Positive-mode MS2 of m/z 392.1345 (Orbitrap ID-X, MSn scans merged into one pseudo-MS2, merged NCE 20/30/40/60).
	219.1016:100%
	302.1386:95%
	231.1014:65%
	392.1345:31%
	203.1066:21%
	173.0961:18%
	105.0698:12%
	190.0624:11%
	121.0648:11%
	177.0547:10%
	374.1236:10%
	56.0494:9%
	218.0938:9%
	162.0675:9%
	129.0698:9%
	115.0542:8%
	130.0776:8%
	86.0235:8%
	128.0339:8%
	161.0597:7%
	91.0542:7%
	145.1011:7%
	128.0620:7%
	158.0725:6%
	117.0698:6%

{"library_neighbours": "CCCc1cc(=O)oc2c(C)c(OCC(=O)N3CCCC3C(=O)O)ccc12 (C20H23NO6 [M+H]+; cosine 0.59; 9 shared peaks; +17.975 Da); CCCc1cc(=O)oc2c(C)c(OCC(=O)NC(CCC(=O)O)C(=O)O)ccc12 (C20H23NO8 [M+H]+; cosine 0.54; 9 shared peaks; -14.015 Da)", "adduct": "[M+H]+", "formula": "C19H21NO8", "smiles": "CCCc1cc(=O)oc2c(C)c(OCC(=O)NC(CC(=O)O)C(=O)O)ccc12", "name": "EiM07-16913"}
